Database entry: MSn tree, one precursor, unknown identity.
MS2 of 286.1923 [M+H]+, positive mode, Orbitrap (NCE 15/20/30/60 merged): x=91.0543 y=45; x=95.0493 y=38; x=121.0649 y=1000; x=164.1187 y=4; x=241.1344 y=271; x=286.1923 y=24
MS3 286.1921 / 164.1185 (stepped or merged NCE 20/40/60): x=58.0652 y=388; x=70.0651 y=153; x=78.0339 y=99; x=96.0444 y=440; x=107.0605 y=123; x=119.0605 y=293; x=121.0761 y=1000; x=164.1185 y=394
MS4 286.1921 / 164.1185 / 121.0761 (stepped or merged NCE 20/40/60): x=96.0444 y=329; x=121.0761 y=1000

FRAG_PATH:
C17H24N3O+, minus C8H10O gives C9H14N3+, minus C2H5N gives C7H9N2+
{"formula": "C17H23N3O", "class": "Benzenoids > Benzene and substituted derivatives > Benzylamines", "smiles": "COc1ccc(CN(CCN(C)C)c2ccccn2)cc1", "name": "Mepyramine"}
